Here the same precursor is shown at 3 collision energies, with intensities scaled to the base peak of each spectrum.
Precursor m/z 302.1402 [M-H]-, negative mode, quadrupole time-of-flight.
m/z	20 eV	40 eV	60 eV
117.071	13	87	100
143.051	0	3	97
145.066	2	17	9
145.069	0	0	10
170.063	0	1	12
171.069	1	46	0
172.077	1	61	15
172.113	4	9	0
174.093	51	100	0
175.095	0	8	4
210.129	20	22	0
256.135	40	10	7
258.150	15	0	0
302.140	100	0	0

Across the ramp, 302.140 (C17H20NO4-) is the base peak at the low end and 117.071 (C9H9-) at the high end.
Formula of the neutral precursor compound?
C17H21NO4
What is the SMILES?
O=C(O)CN(C(=O)c1ccc2c(c1)CCC2)C1CCOCC1
